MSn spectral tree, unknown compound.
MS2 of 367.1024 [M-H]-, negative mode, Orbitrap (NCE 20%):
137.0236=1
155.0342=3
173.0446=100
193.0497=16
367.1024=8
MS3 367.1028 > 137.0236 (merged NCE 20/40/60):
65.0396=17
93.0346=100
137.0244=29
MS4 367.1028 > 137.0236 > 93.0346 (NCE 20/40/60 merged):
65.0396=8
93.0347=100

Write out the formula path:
C17H19O9- -(C10H14O6)-> C7H5O3- -(CO2)-> C6H5O-
{"formula": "C17H20O9", "class": "Alcohols and polyols", "np_class": "Shikimates and Phenylpropanoids / Phenylpropanoids (C6-C3) / Cinnamic acids and derivatives", "smiles": "COc1cc(C=CC(=O)OC2C(O)CC(O)(C(=O)O)CC2O)ccc1O", "name": "4-Feruloylquinic acid"}
